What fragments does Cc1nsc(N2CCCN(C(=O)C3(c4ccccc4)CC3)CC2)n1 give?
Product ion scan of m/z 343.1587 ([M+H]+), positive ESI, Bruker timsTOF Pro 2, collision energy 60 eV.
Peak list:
|Peak m/z|abundance [%]|Ion|
|:-:|:-:|:-:|
|91.055|51|C7H7+|
|115.055|100|C9H7+|
|117.071|81|C9H9+|
Ion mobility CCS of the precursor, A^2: 171.3
